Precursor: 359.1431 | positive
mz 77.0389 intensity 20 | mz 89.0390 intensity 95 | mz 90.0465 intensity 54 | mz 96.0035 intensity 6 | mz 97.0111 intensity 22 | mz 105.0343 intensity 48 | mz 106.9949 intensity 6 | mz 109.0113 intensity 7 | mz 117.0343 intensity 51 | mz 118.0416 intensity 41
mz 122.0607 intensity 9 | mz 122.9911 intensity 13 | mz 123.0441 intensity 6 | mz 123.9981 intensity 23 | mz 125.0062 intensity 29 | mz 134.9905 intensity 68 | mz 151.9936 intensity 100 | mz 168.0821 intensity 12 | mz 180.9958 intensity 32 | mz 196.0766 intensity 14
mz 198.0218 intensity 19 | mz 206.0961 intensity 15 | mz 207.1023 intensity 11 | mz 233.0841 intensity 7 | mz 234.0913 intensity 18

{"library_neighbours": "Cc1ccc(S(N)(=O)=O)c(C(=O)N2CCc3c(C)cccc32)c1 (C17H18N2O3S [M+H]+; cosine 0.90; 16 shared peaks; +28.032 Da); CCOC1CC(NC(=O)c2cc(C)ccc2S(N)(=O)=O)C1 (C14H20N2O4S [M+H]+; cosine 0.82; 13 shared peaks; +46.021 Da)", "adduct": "[M+H]+", "formula": "C19H22N2O3S", "smiles": "c12ccccc1N(C(=O)c1cc(C)ccc1S(N)(=O)=O)CC2C(C)C", "name": "4-methyl-2-[3-(propan-2-yl)-2,3-dihydro-1H-indole-1-carbonyl]benzene-1-sulfonamide", "instrument": "Bruker timsTOF Pro 2", "collision_energy": "60 eV", "ccs": "186.2"}
